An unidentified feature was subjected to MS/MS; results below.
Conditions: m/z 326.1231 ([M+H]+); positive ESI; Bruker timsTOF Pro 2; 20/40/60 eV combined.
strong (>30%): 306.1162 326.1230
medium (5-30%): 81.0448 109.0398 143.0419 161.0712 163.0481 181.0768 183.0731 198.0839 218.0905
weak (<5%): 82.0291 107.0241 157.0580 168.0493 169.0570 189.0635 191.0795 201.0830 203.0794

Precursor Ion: C14H15F3N5O+
Fragments: 306.1162 C14H14F2N5O+, 183.0731 C9H9F2N2+, 163.0481 C6H6F3N2+, 143.0419 C6H5F2N2+, 109.0398 C5H5N2O+
Formula: C14H14F3N5O
Smiles: O=C(c1ccnnc1)N1CCCC(c2ncc(C(F)(F)F)[nH]2)C1
Name: 4-{3-[5-(trifluoromethyl)-1H-imidazol-2-yl]piperidine-1-carbonyl}pyridazine
